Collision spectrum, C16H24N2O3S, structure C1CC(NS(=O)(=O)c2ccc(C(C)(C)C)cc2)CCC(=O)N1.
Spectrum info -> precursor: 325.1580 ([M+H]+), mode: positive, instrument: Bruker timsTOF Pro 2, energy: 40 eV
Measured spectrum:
|m/e|Rel. Int. %|annotation|
|-----|-----|-----|
|77.0396|3|C6H5+|
|79.0549|2|C6H7+|
|91.0546|37||
|93.0704|6||
|105.0703|52||
|112.0761|4|C6H10NO+|
|115.0547|3|C9H7+|
|117.0702|5|C9H9+|
|118.0777|6|C9H10+|
|131.0859|9|C10H11+|
|133.1016|100|C10H13+|
|151.1123|5||
|161.1079|27||
|197.0636|11|C10H13O2S+|
